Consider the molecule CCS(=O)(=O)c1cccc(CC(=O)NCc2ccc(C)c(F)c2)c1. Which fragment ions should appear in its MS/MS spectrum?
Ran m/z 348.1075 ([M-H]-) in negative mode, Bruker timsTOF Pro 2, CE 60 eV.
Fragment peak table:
dominant [>30%]	63.962 [O2S-] 90.047 [C7H6-] 93.001 [C2H5O2S-] 154.010
intermediate [5-30%]	106.041
minor [<5%]	156.005
Ion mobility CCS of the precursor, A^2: 182.1
